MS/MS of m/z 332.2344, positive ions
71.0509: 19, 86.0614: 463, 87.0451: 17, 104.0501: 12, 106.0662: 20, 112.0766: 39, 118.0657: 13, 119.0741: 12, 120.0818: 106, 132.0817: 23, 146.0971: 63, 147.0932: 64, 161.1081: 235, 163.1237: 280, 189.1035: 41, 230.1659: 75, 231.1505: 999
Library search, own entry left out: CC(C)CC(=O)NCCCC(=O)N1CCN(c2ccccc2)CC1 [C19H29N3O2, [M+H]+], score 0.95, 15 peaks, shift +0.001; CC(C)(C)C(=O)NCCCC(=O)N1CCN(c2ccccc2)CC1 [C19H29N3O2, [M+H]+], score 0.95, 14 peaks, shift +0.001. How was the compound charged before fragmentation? [M+H]+. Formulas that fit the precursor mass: C19H29N3O2 (+3.5 ppm), C14H29F4N3O (+7.4 ppm), C12H26FN9O (+8.1 ppm); 13 CHNOPSFCl formulas within 10 ppm. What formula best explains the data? C19H29N3O2. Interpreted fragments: 231.1505 C14H19N2O+, 163.1237 C10H15N2+, 161.1081 C10H13N2+, 120.0818 C8H10N+, 86.0614 C4H8NO+. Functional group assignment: amide; aniline nitrogen; benzene ring; piperazine. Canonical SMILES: CCCCC(=O)NCCCC(=O)N1CCN(c2ccccc2)CC1. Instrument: Bruker timsTOF Pro 2. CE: 40 eV. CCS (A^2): 179.8.
